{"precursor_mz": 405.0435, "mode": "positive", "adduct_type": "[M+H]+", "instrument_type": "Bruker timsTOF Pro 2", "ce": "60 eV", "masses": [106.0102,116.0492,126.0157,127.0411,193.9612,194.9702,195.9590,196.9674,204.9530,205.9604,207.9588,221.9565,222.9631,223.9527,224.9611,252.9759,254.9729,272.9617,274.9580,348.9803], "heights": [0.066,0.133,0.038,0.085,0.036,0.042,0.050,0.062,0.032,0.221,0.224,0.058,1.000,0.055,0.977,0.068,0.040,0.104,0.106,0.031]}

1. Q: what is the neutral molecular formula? C16H16BrF3N2O2
2. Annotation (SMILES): CC(C)(C)C(NC(=O)c1cc(=O)[nH]c2c(Br)cccc12)C(F)(F)F
